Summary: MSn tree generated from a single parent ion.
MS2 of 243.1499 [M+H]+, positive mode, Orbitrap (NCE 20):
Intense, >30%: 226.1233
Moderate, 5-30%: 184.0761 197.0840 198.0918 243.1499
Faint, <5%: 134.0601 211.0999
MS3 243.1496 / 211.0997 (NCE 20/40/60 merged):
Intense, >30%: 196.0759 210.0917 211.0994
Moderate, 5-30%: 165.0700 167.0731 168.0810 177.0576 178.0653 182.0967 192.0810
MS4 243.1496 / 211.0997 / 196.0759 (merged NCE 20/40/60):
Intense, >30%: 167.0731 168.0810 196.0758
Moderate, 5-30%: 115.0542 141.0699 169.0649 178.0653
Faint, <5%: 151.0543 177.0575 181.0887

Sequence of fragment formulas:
C15H19N2O+, minus CH6N gives C14H13NO+, minus CH3 gives C13H10NO+
1. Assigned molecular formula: C15H18N2O
2. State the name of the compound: Huperzine A
3. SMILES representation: CC=C1C2C=C(C)CC1(N)c1ccc(=O)[nH]c1C2
